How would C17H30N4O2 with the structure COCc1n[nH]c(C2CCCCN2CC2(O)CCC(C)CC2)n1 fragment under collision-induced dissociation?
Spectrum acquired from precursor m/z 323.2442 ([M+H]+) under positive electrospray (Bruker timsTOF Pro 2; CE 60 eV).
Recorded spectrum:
#mz;INTENSITY
67.0547;0.407
77.0391;0.117
79.0546;0.167
80.0497;0.121
81.0701;0.228
82.0405;0.174
84.0810;1.000
91.0545;0.113
94.0653;0.095
96.0812;0.091
98.0971;0.120
107.0862;0.094
109.1017;0.484
122.0972;0.122
133.0639;0.206
136.1125;0.096
148.0873;0.233
150.1282;0.481
192.1754;0.661
210.1859;0.264
CCS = 180.2
